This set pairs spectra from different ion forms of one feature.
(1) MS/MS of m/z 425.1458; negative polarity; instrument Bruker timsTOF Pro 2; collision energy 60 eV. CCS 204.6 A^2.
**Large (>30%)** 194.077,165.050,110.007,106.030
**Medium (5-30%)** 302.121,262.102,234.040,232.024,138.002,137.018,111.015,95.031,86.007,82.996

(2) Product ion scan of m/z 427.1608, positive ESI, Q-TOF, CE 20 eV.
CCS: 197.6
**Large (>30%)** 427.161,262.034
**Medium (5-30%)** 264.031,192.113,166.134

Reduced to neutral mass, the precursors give 426.1531 from 425.1458 as [M-H]-, 426.1535 from 427.1608 as [M+H]+.
Question: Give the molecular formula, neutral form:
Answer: C22H23FN4O2S
Question: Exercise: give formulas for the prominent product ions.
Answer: from the [M-H]- precursor, 232.024 C12H7FNOS-; 165.050 C8H9N2S-; 138.002 C6H4NOS-; 110.007 C5H4NS-; 95.031 C6H4F-
Question: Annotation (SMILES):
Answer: Cc1cc(NC(=O)c2cccc(F)c2)sc1C(=O)N1CCCC(c2ccnn2C)C1
